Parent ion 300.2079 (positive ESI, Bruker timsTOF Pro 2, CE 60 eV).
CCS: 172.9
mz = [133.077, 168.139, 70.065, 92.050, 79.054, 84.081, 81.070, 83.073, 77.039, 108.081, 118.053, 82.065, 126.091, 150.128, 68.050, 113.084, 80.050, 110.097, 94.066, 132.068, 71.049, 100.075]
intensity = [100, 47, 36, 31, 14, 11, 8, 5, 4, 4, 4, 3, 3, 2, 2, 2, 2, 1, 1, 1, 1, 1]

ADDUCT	[M+H]+
FORMULA	C18H25N3O
SMILES	c12ccccc1n(C)c(C1CCCN1CC(O)CCC=C)n2
NAME	1-[2-(1-methyl-1H-1,3-benzodiazol-2-yl)pyrrolidin-1-yl]hex-5-en-2-ol
